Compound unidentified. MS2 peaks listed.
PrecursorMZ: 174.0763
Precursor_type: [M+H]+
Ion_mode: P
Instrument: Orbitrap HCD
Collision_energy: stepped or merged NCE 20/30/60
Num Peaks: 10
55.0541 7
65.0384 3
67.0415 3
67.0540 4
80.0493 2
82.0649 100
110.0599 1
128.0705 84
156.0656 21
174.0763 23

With [M+H]+ as the ion type, we get M = 174.0763 - 1.0073 = 173.0690.
One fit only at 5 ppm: C7H11NO4 (error +1.2 ppm, ring plus double bond equivalents 3).
Explained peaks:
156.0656 C7H10NO3+, loss of water (H2O)
128.0705 C6H10NO2+, loss of formic acid (or H2O + CO) (CH2O2)
82.0649 C5H8N+, loss of C2H4O4
67.0540 C5H7+, loss of C2H5NO4
55.0541 C4H7+, loss of C3H5NO4
Annotation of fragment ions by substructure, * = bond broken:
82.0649 *C1CCC(*)(N)C1
What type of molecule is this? Organic acids and derivatives > Carboxylic acids and derivatives > Amino acids, peptides, and analogues
Here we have trans-ACPD, C7H11NO4, whose SMILES is NC1(C(=O)O)CCC(C(=O)O)C1.
